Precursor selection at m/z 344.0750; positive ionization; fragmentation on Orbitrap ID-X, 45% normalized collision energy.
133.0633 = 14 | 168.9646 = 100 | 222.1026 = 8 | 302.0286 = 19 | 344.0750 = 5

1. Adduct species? [M+H]+
2. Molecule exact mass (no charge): 343.0684
3. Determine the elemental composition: C17H18BrN3
4. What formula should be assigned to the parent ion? C17H19BrN3+
5. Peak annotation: 302.0286 C14H13BrN3+; 222.1026 C14H12N3+; 168.9646 C7H6Br+
6. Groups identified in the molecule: aniline nitrogen; benzene ring; imidazole; aryl bromide
7. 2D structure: CCCn1c(CNc2ccc(Br)cc2)nc2ccccc21
